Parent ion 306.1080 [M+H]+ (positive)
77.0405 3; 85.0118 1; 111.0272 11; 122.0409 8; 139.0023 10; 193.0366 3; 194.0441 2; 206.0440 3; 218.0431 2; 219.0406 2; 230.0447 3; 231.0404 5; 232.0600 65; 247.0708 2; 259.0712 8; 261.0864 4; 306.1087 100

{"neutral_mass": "305.0998", "candidate_formulas": "C14H15N3O5 (-1.5 ppm), C15H16FN3OS (+3.0 ppm), C12H20NO6P (-6.9 ppm); 43 CHNOPSFCl formulas within 10 ppm", "formula": "C15H16FN3OS", "smiles": "NCC(=O)NC1CCCc2nc(-c3ccc(F)cc3)sc21", "instrument": "Bruker timsTOF Pro 2", "collision_energy": "20/40/60 eV combined", "ccs": "171.3"}
